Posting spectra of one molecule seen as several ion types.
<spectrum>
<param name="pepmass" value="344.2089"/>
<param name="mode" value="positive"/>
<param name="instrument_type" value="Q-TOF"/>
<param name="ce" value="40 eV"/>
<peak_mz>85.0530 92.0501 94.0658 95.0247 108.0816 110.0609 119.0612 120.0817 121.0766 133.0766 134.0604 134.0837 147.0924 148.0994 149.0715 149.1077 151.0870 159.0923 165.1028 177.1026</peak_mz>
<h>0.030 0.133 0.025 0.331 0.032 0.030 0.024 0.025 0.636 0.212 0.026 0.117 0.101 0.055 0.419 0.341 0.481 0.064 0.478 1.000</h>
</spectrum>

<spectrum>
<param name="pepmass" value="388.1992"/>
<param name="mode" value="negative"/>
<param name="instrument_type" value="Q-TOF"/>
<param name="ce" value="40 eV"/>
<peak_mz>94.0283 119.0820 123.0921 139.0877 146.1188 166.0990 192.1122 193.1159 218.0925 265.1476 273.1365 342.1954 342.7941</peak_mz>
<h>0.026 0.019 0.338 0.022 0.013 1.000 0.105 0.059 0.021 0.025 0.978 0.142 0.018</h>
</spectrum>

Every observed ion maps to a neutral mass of 343.2016 from 344.2089 as [M+H]+; 343.2010 from 388.1992 as [M+HCOO]-.
Formula	C18H25N5O2
Fragments	from the [M+H]+ precursor, 177.1026 C10H13N2O+, 165.1028 C9H13N2O+, 151.0870 C8H11N2O+, 149.0715 C8H9N2O+, 121.0766 C7H9N2+
Smiles	CC(C)Cn1cc(C(=O)NCc2cccnc2N2CCOCC2)cn1
